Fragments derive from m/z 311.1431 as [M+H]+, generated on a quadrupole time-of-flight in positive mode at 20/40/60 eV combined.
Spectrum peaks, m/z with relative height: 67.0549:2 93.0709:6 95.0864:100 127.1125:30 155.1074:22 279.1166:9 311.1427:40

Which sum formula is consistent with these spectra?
C15H22N2O3S
Name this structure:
1-(2-methoxyethyl)-N-{4H,6H,7H-pyrano[4,3-d][1,3]thiazol-2-yl}cyclopentane-1-carboxamide
Molecular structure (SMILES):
COCCC1(C(=O)Nc2nc3c(s2)COCC3)CCCC1
